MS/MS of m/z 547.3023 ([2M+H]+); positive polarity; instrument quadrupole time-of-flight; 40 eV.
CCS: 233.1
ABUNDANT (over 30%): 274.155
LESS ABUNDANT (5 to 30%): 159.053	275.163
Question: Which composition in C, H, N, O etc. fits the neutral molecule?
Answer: C15H19N3O2
Question: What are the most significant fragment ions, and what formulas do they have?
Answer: 274.155 C15H20N3O2+; 159.053 C9H7N2O+
Question: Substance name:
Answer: 1-methyl-5-(2-methyl-1,4-oxazepane-4-carbonyl)-1H-1,3-benzodiazole
Question: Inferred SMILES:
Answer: CC1CN(C(=O)c2ccc3c(c2)ncn3C)CCCO1
